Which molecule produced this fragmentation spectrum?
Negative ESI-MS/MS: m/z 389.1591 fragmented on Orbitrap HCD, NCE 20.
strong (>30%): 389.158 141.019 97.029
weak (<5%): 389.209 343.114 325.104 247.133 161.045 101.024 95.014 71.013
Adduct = [M-H]-
Formula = C21H26O7
Class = Organoheterocyclic compounds > Naphthofurans
Smiles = CC1(C)CCCC2(C)C1C(OC(=O)C=CC=CC(=O)O)C=C1COC(=O)C12O
